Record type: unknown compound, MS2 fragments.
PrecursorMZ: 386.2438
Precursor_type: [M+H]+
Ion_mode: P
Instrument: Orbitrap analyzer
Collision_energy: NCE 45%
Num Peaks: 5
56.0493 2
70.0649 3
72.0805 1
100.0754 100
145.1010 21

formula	C22H31N3O3
smiles	Cc1cc(C)cc(C2(C(=O)N3CCN(C(=O)CN4CCOCC4)CC3)CC2)c1
